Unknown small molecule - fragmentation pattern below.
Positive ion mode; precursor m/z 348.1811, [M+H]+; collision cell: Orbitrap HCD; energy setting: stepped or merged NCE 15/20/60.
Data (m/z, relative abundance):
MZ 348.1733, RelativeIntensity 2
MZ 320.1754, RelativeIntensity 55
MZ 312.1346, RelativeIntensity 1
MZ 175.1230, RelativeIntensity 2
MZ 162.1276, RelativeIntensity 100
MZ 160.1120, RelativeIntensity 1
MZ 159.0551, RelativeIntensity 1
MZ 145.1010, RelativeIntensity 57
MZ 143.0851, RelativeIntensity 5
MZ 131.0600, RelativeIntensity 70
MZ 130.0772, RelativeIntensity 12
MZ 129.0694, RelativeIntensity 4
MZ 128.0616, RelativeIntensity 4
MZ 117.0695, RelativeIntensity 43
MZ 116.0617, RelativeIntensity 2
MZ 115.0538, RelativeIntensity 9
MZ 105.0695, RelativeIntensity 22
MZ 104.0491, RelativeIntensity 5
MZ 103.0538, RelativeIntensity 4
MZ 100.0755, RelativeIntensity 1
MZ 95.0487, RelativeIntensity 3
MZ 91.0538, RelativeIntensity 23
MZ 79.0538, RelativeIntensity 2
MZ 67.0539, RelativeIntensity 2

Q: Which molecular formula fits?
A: C20H21N5O
Q: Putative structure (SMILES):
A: CCC1c2ccccc2CCN1C(=O)Cc1ccc(-n2cnnn2)cc1
